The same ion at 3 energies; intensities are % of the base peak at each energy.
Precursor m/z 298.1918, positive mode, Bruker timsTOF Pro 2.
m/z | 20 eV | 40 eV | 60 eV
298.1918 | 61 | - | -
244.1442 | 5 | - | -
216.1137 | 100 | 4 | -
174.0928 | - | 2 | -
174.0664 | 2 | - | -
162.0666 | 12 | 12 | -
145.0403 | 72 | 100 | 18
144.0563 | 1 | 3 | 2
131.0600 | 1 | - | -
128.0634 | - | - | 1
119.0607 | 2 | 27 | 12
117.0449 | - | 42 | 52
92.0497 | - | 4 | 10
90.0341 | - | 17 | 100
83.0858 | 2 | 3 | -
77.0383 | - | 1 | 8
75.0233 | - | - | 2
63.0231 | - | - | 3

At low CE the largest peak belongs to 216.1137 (C12H14N3O+); by high CE, 90.0341 (C6H4N+) is largest.
ADDUCT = [M+H-CH3OH]+
FRAGMENTS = 216.1137 C12H14N3O+, 145.0403 C8H5N2O+, 119.0607 C7H7N2+, 117.0449 C7H5N2+, 92.0497 C6H6N+, 90.0341 C6H4N+
FORMULA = C19H27N3O2
SMILES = O=C(C1CCOC1c1ccncc1)N1CCC(CN2CCCC2)C1
NAME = rac-4-[(2R,3R)-3-{3-[(pyrrolidin-1-yl)methyl]pyrrolidine-1-carbonyl}oxolan-2-yl]pyridine
